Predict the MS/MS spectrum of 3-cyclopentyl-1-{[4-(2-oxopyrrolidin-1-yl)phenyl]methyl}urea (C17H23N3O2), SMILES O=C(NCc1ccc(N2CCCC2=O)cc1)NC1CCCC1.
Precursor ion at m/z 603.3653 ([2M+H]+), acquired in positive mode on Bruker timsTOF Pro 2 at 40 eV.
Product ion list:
# ABUNDANT, over 30%
162.0922 [C10H12NO+],174.0921 [C11H12NO+]
# LESS ABUNDANT, 5 to 30%
86.0967 [C5H12N+],302.1873 [C17H24N3O2+]
# LOW ABUNDANCE, up to 5%
217.0972 [C12H13N2O2+]
Collision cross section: 241.1
